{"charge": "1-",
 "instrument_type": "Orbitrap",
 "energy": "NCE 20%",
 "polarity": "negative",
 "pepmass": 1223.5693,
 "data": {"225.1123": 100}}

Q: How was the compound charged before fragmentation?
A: [M-H]-
Q: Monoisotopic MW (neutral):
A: 1224.5775
Q: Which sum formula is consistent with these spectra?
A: C57H92O28
Q: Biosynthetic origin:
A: Terpenoids / Triterpenoids / Oleanane triterpenoids
Q: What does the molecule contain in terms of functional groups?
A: ester; alcohol; glycoside
Q: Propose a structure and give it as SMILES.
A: CC1OC(OC2C(OC(=O)C34CCC(C)(C)CC3C3=CCC5C6(C)CC(O)C(OC7OC(CO)C(O)C(O)C7O)C(C)(CO)C6C(O)CC5(C)C3(C)CC4O)OCC(O)C2O)C(O)C(O)C1OC1OCC(O)C(OC2OCC(O)(CO)C2O)C1O
Q: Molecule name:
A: Butyroside B
